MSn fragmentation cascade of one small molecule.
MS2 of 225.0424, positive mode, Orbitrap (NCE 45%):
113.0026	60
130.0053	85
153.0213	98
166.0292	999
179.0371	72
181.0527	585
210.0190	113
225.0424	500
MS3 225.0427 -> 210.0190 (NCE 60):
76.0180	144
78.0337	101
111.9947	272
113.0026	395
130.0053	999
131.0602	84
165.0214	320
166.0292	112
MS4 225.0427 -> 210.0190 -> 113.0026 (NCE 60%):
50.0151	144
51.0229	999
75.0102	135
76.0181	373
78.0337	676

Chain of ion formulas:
C10H10ClN2O2+ -(CH3)-> C9H7ClN2O2+
ADDUCT: [M+H]+
FORMULA: C10H9ClN2O2
SMILES: CCc1nc2ccc(Cl)cn2c1C(=O)O
